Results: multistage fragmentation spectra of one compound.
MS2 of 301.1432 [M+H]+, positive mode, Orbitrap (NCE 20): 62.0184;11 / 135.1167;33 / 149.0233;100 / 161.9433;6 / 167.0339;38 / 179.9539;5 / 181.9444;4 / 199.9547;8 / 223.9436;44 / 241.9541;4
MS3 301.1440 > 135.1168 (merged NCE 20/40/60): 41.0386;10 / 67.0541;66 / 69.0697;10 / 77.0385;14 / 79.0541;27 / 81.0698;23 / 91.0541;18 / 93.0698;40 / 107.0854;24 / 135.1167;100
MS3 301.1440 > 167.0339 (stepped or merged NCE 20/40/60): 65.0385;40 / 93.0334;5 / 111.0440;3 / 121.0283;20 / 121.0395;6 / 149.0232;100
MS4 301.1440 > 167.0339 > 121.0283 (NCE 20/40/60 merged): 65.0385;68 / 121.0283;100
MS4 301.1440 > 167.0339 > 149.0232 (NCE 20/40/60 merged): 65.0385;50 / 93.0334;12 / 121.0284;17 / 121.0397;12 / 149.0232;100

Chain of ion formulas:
C18H21O4+ -(C8H6O4)-> C10H15+
C18H21O4+ -(C10H14)-> C8H7O4+ -(CH2O2)-> C7H5O2+
C18H21O4+ -(C10H14)-> C8H7O4+ -(H2O)-> C8H5O3+
Suggest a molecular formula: C18H20O4
Annotation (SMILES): c1ccc(C(=O)OC2CC3CC2C2CCCC32)c(C(=O)O)c1
